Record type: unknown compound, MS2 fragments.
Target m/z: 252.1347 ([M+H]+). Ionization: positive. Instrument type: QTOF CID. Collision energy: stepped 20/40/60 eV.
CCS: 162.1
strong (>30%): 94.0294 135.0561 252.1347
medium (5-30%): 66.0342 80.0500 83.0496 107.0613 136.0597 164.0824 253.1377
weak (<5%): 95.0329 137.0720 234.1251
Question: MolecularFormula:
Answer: C12H17N3O3
Question: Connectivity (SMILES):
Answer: Cc1ncc(C(=O)NCC2(O)CCOC2)c(C)n1
Question: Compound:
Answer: N-[(3-hydroxyoxolan-3-yl)methyl]-2,4-dimethylpyrimidine-5-carboxamide
